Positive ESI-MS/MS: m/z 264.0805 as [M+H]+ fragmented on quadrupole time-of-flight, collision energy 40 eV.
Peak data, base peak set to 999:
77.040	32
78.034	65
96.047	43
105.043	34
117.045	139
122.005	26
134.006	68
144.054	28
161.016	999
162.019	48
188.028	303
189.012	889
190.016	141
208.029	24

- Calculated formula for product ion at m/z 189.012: C9H5N2OS+
- Neutral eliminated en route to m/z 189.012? C3H9NO
- Formula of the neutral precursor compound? C12H13N3O2S
- IHD? 8
- Identify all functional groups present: amide; alcohol; pyridine; thiazole
- Which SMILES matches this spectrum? s1cc(C(=O)NC(C)CO)nc1-c1ccccn1
